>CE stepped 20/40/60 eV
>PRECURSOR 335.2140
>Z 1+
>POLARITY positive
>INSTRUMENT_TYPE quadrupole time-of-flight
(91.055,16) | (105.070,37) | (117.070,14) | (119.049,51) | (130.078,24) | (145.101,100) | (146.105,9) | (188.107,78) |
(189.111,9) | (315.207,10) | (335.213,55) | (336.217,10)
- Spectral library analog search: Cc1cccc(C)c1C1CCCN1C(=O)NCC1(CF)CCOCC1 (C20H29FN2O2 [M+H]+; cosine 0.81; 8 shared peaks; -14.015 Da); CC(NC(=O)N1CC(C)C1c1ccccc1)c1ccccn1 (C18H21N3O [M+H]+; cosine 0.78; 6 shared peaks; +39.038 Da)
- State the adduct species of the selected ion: [M+H]+
- Formula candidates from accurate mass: C18H32ClFO2 (-2.3 ppm), C19H27FN2O2 (+3.2 ppm), C12H24F2N8O (+7.8 ppm); 21 CHNOPSFCl formulas within 10 ppm
- Formula: C19H27FN2O2
- Which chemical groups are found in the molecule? urea; benzene ring; pyrrolidine
- Please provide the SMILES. Cc1ccc(C2CCCN2C(=O)NCC2(CF)CCOCC2)cc1
